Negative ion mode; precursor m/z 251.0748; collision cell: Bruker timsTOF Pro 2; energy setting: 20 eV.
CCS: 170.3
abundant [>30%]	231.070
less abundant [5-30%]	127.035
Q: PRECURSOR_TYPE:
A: [M-H]-
Q: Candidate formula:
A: C11H10F2N4O
Q: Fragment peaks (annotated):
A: 231.070 C11H8FN4O-; 127.035 C7H5F2-
Q: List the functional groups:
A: amide, benzene ring, aryl fluoride
Q: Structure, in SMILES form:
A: Cn1cnnc1NC(=O)Cc1ccc(F)cc1F
